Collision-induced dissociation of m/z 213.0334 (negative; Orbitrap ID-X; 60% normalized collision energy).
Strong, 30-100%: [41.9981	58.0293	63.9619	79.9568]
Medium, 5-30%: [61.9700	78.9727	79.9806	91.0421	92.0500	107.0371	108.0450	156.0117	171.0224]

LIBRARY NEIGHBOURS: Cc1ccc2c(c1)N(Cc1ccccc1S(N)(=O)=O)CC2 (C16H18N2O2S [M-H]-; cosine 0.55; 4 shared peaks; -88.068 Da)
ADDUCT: [M-H]-
FORMULA: C8H10N2O3S
PRECURSOR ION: C8H9N2O3S-
DIAGNOSTIC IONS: 41.9981 = cyanate
SMILES: CC(=O)NS(=O)(=O)c1ccc(N)cc1
NAME: sulfacetamide
